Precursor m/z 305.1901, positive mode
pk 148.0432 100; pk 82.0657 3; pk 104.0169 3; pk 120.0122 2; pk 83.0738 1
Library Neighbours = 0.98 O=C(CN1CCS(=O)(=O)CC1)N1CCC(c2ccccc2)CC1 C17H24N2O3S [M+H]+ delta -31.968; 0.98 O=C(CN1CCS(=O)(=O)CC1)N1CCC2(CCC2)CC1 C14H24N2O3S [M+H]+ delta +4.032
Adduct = [M+H]+
Neutral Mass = 304.1821
Candidate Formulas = C14H28N2O3S (+2.5 ppm), C15H21FN6 (+5.4 ppm), C16H29ClO3 (+7.6 ppm); 14 CHNOPSFCl formulas within 10 ppm
Formula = C14H28N2O3S
Rdbe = 2
Smiles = CC(C)CN(CC(C)C)C(=O)CN1CCS(=O)(=O)CC1
Instrument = Bruker timsTOF Pro 2
Collision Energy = 40 eV
Ccs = 177.4
